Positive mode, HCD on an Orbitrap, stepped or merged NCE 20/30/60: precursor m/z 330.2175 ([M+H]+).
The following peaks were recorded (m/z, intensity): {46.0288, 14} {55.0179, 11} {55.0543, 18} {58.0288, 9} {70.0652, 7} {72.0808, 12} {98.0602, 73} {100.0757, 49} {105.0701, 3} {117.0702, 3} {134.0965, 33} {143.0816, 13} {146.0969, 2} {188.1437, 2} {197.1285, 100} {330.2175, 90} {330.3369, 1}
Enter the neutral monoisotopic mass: 329.2103. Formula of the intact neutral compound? C19H27N3O2. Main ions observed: 197.1285 C10H17N2O2+; 134.0965 C9H12N+; 100.0757 C5H10NO+; 98.0602 C5H8NO+; 55.0543 C4H7+. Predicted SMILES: O=C(NCC(CC)N1CCc2ccccc2C1)C1CCCC(=O)N1.
